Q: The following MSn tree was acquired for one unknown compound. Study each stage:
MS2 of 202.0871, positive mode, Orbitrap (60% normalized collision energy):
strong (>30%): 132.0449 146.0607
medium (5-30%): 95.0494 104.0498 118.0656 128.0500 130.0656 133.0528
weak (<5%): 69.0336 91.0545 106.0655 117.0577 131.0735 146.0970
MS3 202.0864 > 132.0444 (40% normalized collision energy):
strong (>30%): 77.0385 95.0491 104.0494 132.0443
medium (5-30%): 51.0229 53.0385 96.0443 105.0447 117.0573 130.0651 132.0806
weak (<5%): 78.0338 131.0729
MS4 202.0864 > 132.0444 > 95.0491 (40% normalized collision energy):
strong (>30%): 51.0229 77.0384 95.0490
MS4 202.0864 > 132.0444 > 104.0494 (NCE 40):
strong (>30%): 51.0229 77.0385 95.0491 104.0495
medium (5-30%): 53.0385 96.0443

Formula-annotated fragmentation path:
C12H12NO2+ -(C4H6O)-> C8H6NO+ -(CO)-> C7H6N+
Adduct: [M+H-H2O]+
Formula: C12H13NO3
Smiles: O=C(O)CCC1Cc2ccccc2NC1=O
Name: 3-(2-oxo-1,2,3,4-tetrahydroquinolin-3-yl)propanoic acid
